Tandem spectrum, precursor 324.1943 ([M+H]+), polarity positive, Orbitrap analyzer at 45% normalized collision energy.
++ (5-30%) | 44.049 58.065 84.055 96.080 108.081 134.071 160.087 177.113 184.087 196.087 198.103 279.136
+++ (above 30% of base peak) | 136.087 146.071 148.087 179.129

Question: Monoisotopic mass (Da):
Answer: 323.1858
Question: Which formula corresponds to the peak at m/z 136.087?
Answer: C7H10N3+
Question: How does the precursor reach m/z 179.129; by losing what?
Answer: C8H7N3
Question: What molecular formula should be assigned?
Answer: C17H21N7
Question: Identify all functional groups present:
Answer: tertiary amine, nitrile, pyridine, pyrrolidine
Question: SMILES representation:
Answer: Cc1nc(N2CC3(CN(C)CC3c3n[nH]c(C)n3)C2)ccc1C#N
